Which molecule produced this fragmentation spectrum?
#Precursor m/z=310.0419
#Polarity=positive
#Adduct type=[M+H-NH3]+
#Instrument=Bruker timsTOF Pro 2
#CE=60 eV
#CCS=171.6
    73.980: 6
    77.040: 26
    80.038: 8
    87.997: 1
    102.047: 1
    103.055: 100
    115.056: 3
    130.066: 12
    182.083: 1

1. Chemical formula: C13H15ClN4O2S
2. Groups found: primary amine, sulfonamide, benzene ring, pyrazole, aryl chloride
3. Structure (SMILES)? Cn1ncc(Cl)c1S(=O)(=O)NC1Cc2ccccc2C1N
